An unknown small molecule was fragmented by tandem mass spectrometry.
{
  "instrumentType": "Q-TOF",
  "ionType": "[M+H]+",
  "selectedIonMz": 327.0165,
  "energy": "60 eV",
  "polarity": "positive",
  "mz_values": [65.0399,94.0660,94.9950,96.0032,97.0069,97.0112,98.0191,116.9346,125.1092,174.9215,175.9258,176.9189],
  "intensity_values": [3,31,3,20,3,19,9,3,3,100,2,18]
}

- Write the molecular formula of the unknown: C13H15BrN2OS
- Enter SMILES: C1CCC(C#N)C1N(C)C(=O)Cc1cscc1Br
